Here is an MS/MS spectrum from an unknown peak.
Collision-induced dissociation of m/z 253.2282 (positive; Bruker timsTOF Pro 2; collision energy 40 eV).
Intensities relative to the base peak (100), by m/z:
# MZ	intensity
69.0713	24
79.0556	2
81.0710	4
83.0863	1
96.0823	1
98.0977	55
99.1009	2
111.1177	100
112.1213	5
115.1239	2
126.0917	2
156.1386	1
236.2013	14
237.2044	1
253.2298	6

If [M+H]+ is correct, the neutral compound is 253.2282 - 1.0073 = 252.2209 Da.
10 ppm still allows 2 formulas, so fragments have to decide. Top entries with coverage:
C15H28N2O +3.0 ppm, 96%
C8H25FN8 +9.1 ppm, 8%
best_formula=C15H28N2O ppm_error=+3.0 rdbe=3
Can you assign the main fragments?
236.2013 C15H26NO+, loss of ammonia (H3N)
111.1177 C8H15+, loss of C7H14N2O
98.0977 C6H12N+, loss of C9H17NO
81.0710 C6H9+, loss of C9H20N2O
69.0713 C5H9+, loss of C10H20N2O
Fragments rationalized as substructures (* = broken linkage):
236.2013 *CCCCC(*)CNC(=O)C1(C)CCC(C)CC1
111.1177 *C1(C)CCC(C)CC1
98.0977 *CC1CCCCN1
81.0710 *CCC(C)CC*
The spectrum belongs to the C15H28N2O compound CC1CCC(C)(C(=O)NCC2CCCCN2)CC1.
